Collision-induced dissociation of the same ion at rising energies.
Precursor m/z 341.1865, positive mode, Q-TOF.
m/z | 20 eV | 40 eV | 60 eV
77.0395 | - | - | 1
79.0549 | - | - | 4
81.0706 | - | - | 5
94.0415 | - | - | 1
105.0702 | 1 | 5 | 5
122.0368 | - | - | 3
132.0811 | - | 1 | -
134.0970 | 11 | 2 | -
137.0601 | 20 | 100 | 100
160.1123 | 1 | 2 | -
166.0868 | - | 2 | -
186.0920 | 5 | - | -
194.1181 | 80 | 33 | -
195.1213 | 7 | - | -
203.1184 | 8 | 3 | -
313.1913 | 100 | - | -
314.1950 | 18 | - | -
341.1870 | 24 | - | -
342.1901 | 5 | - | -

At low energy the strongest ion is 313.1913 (C19H25N2O2+), but at high energy 137.0601 (C8H9O2+) outgrows it.
1. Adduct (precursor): [M+H]+
2. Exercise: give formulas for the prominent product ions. 313.1913 C19H25N2O2+, 194.1181 C11H16NO2+, 137.0601 C8H9O2+, 134.0970 C9H12N+
3. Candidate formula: C20H24N2O3
4. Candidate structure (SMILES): CCc1oc(C(=O)N2CCCNC(=O)C2Cc2ccccc2)cc1C
5. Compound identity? 3-benzyl-4-(5-ethyl-4-methylfuran-2-carbonyl)-1,4-diazepan-2-one
